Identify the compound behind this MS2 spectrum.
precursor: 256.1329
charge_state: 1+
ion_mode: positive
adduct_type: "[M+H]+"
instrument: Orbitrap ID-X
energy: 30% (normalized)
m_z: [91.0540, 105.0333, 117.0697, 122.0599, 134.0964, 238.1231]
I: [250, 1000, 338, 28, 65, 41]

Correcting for [M+H]+, the parent compound comes out at 256.1329 - 1.0073 = 255.1256 Da.
For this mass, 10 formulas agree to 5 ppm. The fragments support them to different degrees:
C6H15F2N7O2 +0.4 ppm, 98%
C16H17NO2 -1.2 ppm, 100%
C9H14FN7O +4.8 ppm, 98%
Assigned: C16H17NO2; ppm error -1.2; rings + double bonds 9.
Key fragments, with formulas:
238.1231 C16H16NO+, loss of water (H2O)
134.0964 C9H12N+, loss of C7H6O2
117.0697 C9H9+, loss of C7H9NO2
105.0333 C7H5O+, loss of C9H13NO; benzoyl
91.0540 C7H7+, loss of C9H11NO2; benzyl/tropylium
For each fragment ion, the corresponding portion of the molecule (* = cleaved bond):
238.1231 *CC(Cc1ccccc1)NC(=O)c1ccccc1
134.0964 *CC(Cc1ccccc1)N*
117.0697 *CC(*)Cc1ccccc1
105.0333 *C(=O)c1ccccc1
The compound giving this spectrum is N-benzoylphenylalaninol, C16H17NO2, SMILES O=C(NC(CO)Cc1ccccc1)c1ccccc1.
